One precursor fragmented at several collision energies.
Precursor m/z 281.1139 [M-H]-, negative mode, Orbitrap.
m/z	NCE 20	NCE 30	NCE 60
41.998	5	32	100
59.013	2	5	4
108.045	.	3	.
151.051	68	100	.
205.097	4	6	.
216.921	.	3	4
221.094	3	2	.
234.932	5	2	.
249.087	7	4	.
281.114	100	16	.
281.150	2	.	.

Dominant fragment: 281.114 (C13H17N2O5-) at low energy, 41.998 (CNO-) at high energy.
For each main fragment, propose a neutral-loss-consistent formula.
151.051 C7H7N2O2-, 41.998 CNO-
Which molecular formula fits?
C13H18N2O5
SMILES:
C(=O)(O)CC(C)(COC)NC(=O)c1ccc(=O)n(C)c1
